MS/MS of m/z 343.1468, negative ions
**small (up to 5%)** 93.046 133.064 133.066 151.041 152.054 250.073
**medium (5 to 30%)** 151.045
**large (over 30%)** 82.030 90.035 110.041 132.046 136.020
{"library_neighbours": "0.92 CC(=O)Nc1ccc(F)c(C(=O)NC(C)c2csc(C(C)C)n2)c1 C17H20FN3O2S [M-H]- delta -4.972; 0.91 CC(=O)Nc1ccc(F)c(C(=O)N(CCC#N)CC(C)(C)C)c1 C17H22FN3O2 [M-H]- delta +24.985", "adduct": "[M-H]-", "formula": "C19H21FN2O3", "fragments": "132.046 C8H6NO-; 110.041 C6H5FN-; 82.030 C4H4NO-", "smiles": "COc1ccccc1C(C)(C)NC(=O)c1cc(NC(C)=O)ccc1F", "instrument": "Bruker timsTOF Pro 2", "collision_energy": "60 eV", "ccs": "183.8"}
